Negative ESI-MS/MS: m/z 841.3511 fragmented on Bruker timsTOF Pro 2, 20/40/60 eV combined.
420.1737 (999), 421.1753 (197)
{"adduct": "[2M-H]-", "formula": "C19H27N5O4S"}
